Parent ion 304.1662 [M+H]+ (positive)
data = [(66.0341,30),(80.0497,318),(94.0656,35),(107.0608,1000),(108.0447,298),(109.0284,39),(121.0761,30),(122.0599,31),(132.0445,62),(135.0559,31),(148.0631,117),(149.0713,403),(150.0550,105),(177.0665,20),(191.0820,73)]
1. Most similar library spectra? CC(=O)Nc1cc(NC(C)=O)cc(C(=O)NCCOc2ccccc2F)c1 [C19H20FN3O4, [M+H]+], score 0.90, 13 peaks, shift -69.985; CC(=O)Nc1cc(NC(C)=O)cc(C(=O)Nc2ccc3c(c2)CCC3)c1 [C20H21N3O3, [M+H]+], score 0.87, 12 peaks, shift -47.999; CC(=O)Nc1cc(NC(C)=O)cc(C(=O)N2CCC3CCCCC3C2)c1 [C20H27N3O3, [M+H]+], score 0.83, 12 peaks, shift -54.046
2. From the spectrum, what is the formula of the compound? C16H21N3O3
3. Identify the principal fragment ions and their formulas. 191.0820 C10H11N2O2+, 149.0713 C8H9N2O+, 148.0631 C8H8N2O+, 132.0445 C8H6NO+, 80.0497 C5H6N+
4. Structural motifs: amide; benzene ring; piperidine
5. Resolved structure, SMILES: C1CCCN(C(=O)c2cc(NC(C)=O)cc(NC(C)=O)c2)C1
6. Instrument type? Bruker timsTOF Pro 2
7. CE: 60 eV
8. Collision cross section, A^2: 176.1
